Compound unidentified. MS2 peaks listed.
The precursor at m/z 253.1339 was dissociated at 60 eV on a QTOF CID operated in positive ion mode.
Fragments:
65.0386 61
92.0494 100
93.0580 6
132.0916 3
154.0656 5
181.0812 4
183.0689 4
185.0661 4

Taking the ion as [M+H-H2O]+, the neutral mass is 253.1339 + 17.0033 = 270.1372 Da.
We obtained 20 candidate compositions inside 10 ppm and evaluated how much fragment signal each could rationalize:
C7H20FN6O2P +0.9 ppm, 40%
C16H18N2O2 +1.3 ppm, 94%
C13H19FN2O3 -2.9 ppm, 91%
C9H15FN8O +7.0 ppm, 96%
Rather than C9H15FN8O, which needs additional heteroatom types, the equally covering C16H18N2O2 is selected (+1.3 ppm, RDBE 9).
Peak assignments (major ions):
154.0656 C11H8N+, loss of C5H9NO
93.0580 C6H7N+, loss of C10H10NO
92.0494 C6H6N+, loss of C10H11NO
65.0386 C5H5+, loss of C11H12N2O
Pretty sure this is c1cccnc1CNC(=O)c1ccc(OC(C)C)cc1 - formula checks out as C16H18N2O2.
